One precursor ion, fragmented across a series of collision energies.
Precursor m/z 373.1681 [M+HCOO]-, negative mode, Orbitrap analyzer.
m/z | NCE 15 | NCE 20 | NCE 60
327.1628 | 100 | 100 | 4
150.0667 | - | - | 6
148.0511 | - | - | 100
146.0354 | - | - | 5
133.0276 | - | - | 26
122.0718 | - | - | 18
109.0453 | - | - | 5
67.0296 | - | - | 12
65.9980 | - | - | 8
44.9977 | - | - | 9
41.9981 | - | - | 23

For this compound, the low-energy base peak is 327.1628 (C18H20FN4O-) and the high-energy base peak is 148.0511 (C7H6N3O-).
Assign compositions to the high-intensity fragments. 327.1628 C18H20FN4O-; 148.0511 C7H6N3O-; 133.0276 C6H3N3O-; 122.0718 C6H8N3-; 67.0296 C3H3N2-; 41.9981 CNO-. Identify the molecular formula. C18H21FN4O. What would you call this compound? N-(2-ethylpyrimidin-5-yl)-3-[(4-fluorophenyl)methyl]pyrrolidine-1-carboxamide. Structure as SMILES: CCc1ncc(NC(=O)N2CCC(Cc3ccc(F)cc3)C2)cn1.
